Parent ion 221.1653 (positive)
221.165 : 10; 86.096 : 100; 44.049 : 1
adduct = [M+H]+
neutral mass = 220.1576
formula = C13H20N2O
precursor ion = C13H21N2O+
fragments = 86.096 C5H12N+
rdbe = 5
groups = amide, secondary amine, benzene ring
name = prilocaine
smiles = CCCNC(C)C(=O)Nc1ccccc1C
instrument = Orbitrap ID-X
collision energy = 15% (normalized)
